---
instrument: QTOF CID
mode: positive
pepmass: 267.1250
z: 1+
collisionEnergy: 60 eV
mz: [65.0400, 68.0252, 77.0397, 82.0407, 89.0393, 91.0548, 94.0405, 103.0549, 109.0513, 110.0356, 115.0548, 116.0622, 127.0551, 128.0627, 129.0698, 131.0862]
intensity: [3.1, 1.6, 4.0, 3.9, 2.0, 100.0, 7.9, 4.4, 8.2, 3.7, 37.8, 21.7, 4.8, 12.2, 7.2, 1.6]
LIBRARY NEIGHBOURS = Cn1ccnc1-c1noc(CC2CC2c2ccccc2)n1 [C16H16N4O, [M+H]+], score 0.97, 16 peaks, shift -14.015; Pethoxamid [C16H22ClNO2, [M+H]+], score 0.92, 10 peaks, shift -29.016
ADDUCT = [M+H]+
NEUTRAL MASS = 266.1168
FORMULA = C15H14N4O
GROUPS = benzene ring; imidazole
SMILES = c1ccc(C2CC2Cc2nc(-c3ncc[nH]3)no2)cc1
